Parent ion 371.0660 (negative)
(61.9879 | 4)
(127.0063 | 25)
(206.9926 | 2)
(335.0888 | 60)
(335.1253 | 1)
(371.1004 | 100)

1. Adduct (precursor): [M+Cl]-
2. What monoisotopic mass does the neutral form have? 336.0965
3. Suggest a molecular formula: C13H16ClF3N4O
4. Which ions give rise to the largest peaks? 335.0888 C13H15ClF3N4O-
5. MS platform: Orbitrap ID-X
6. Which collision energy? 20% (normalized)
